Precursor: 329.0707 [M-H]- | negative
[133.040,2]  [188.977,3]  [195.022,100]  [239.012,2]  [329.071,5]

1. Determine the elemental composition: C15H14N4O3S
2. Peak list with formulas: 195.022 C8H7N2O2S-
3. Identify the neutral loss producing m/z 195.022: C7H6N2O
4. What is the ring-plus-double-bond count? 11
5. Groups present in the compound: amide, pyridine, thiophene, pyrimidine
6. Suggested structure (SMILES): Cn1c(=O)c2cc(C(=O)NCc3cccnc3)sc2n(C)c1=O
7. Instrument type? Orbitrap ID-X
8. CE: NCE 20%
